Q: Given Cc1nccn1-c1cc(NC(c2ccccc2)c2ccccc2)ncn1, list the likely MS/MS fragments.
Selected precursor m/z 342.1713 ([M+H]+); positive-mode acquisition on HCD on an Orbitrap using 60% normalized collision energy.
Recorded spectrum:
# abundant (30-100%)
167.0856
# less abundant (5-30%)
83.0603 152.0621 159.0666 165.0700 175.0854 176.0932
# low abundance (0-5%)
82.0525 148.0744 149.0822 166.0779 174.0776
